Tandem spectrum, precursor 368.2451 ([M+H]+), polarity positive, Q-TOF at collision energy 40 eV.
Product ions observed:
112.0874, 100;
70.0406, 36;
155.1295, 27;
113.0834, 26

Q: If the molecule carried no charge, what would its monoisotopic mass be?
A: 367.2372
Q: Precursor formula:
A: C21H30N5O+
Q: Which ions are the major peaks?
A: 155.1295 C7H15N4+, 113.0834 C4H9N4+, 112.0874 C5H10N3+, 70.0406 C2H4N3+
Q: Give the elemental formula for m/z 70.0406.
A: C2H4N3+
Q: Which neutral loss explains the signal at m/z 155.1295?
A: C14H15NO
Q: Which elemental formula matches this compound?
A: C21H29N5O
Q: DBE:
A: 10
Q: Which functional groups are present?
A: urea, benzene ring
Q: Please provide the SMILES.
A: CC(C)n1cnnc1CN(C)C(=O)NC1C2CCC1Cc1ccccc1C2
